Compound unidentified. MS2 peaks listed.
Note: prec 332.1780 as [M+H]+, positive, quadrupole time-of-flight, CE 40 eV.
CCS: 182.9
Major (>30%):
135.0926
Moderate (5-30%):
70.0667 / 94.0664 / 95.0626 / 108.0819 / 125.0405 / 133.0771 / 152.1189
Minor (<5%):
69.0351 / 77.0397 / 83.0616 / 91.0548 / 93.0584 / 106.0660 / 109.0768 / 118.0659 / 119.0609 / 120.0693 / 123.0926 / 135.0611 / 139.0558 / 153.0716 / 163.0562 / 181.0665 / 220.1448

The [M+H]+ assignment implies a neutral mass of 332.1780 - 1.0073 = 331.1707 Da.
Of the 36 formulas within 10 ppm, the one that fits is C18H22FN3O2 (+3.4 ppm, RDBE 9).
Peak-by-peak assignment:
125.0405 C7H6FO+, loss of C11H17N3O
70.0667 C4H8N+, loss of C14H15FN2O2; pyrrolinium (proline/pyrrolidine immonium)
Q: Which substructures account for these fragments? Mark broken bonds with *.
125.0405 *COc1ccc(F)cc1
70.0667 *C1CCCN1*
Spectrum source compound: Cn1cc(C2CCCN2C(=O)CCCOc2ccc(F)cc2)cn1, C18H22FN3O2.
